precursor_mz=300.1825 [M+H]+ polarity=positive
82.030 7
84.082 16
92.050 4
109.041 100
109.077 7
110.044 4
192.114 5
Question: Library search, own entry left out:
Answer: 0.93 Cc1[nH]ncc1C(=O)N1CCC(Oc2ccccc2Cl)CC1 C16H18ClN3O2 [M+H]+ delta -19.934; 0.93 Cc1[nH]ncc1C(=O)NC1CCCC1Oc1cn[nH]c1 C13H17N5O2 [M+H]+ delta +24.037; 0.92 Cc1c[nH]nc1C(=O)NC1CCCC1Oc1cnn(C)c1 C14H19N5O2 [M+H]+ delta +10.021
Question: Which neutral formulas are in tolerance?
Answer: C16H21N5O (+2.0 ppm), C12H26FNO6 (+2.7 ppm), C8H25N7O3S (+4.2 ppm); 17 CHNOPSFCl formulas within 10 ppm
Question: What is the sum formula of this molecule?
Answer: C16H21N5O
Question: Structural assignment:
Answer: Cc1cccc(NCC2CCCN2C(=O)c2cn[nH]c2C)n1
Question: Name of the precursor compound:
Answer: 6-methyl-N-{[1-(5-methyl-1H-pyrazole-4-carbonyl)pyrrolidin-2-yl]methyl}pyridin-2-amine
Question: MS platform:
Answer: Bruker timsTOF Pro 2
Question: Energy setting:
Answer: 60 eV
Question: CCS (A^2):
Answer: 170.8
